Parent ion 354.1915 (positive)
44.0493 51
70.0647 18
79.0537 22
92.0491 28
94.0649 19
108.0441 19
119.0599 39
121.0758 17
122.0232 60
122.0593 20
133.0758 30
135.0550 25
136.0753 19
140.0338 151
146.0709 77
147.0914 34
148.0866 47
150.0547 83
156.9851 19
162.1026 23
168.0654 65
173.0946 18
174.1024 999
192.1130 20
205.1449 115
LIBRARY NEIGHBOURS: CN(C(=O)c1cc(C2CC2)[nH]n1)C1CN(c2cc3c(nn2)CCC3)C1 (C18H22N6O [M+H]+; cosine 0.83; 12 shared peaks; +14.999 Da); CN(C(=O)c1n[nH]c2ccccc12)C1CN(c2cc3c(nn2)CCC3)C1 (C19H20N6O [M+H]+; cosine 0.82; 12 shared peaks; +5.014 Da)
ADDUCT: [M+H]+
FORMULA: C19H23N5O2
FRAGMENTS: 205.1449 C11H17N4+, 174.1024 C10H12N3+, 150.0547 C8H8NO2+, 146.0709 C8H8N3+, 122.0232 C6H4NO2+
GROUPS: amide; pyridine
SMILES: CCOc1ncccc1C(=O)N(C)C1CN(c2cc3c(nn2)CCC3)C1
INSTRUMENT: Orbitrap ID-X
COLLISION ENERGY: 60% (normalized)
